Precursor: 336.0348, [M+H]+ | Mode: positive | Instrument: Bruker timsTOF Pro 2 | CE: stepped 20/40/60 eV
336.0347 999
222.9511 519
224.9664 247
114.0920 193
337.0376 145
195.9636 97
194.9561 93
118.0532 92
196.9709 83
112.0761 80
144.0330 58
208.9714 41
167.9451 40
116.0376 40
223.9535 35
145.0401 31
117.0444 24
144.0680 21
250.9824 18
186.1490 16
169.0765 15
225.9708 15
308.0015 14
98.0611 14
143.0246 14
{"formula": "C14H14BrN3O2", "groups": "amide; pyridine; morpholine; aryl bromide", "smiles": "O=C(c1c[nH]c2ncc(Br)cc12)N1CCOCC12CC2"}
